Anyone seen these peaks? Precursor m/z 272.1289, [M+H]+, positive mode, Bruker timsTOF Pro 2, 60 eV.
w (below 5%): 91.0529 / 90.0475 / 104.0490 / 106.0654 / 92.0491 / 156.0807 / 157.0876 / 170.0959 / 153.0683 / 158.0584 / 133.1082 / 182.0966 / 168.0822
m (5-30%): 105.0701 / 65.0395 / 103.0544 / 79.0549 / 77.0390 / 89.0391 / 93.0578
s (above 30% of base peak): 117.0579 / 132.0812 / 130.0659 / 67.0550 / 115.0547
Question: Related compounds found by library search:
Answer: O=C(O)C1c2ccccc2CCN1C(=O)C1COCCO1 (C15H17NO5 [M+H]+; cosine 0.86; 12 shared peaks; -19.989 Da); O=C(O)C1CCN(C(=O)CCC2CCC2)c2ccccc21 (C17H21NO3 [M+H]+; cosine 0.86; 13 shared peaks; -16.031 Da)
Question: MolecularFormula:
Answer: C16H17NO3
Question: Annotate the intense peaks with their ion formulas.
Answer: 132.0812 C9H10N+, 130.0659 C9H8N+, 117.0579 C8H7N+, 115.0547 C9H7+, 67.0550 C5H7+
Question: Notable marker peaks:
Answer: 77.0390 = phenyl
Question: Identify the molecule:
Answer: 1-(cyclopent-3-ene-1-carbonyl)-1,2,3,4-tetrahydroquinoline-4-carboxylic acid
Question: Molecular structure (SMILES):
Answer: O=C(O)C1CCN(C(=O)C2CC=CC2)c2ccccc21
